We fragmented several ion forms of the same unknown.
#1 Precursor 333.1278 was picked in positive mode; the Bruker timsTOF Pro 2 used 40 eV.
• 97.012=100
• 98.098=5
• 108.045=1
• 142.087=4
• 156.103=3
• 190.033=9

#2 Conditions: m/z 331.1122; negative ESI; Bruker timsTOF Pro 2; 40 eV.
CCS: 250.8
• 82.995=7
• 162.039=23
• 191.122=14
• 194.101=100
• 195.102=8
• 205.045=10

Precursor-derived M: 332.1205 from 333.1278 as [M+H]+, 332.1195 from 331.1122 as [M-H]-.
1. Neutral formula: C17H20N2O3S
2. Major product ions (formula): from the [M+H]+ precursor, 190.033 C10H8NOS+, 142.087 C7H12NO2+, 98.098 C6H12N+, 97.012 C5H5S+
3. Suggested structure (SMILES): CC1(C(=O)O)CCCN(C(=O)c2cccn2Cc2cccs2)C1
